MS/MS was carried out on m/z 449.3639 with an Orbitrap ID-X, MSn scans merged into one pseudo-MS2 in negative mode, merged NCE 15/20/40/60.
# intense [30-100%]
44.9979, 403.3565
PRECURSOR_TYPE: [M+HCOO]-
Mass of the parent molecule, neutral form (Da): 404.3654
Neutral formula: C27H48O2
Biosynthetic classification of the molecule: Polyketides / Aromatic polyketides
Putative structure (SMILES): CCCCCCCCCCCCCCCCCCCCCc1cc(O)cc(O)c1
Give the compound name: 5-henicosylbenzene-1,3-diol
